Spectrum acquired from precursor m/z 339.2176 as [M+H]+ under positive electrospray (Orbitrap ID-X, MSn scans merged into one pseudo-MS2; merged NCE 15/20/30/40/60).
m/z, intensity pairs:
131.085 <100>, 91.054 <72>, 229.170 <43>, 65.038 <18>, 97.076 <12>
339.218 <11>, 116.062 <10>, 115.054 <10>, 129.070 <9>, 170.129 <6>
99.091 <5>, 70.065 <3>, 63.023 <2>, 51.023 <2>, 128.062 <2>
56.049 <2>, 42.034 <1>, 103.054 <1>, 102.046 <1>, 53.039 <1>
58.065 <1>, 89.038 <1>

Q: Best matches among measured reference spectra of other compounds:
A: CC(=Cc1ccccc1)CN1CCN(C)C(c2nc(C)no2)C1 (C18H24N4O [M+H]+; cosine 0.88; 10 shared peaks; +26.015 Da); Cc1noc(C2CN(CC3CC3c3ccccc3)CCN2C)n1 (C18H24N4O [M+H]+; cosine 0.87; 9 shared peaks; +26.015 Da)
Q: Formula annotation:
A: C20H26N4O
Q: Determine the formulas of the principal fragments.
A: 229.170 C15H21N2+; 131.085 C10H11+; 129.070 C10H9+; 116.062 C9H8+; 115.054 C9H7+; 97.076 C5H9N2+; 91.054 C7H7+; 65.038 C5H5+
Q: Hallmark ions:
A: 91.054 = benzyl/tropylium
Q: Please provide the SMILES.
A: CC(=Cc1ccccc1)CN1CCN(C)C(c2nc(C3CC3)no2)C1
